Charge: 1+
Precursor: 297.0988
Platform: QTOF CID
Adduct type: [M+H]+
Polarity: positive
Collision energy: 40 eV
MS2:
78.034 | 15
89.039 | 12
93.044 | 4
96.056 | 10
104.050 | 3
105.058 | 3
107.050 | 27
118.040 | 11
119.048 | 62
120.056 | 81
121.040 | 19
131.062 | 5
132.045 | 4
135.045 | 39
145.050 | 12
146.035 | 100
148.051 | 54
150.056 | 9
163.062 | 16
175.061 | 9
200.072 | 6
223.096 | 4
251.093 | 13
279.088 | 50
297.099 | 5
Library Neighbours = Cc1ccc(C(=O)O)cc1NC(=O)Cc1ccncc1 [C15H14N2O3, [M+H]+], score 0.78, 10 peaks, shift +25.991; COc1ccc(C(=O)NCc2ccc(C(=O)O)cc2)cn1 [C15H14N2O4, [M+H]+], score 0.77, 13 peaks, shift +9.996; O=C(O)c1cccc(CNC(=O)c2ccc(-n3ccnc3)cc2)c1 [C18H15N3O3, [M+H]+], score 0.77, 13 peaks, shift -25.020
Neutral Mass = 296.0909
Formula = C15H12N4O3
Fragments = 279.088 C15H11N4O2+; 148.051 C7H6N3O+; 146.035 C7H4N3O+; 120.056 C6H6N3+; 119.048 C8H7O+
Smiles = O=C(O)c1ccc(CNC(=O)c2ccc3nncn3c2)cc1
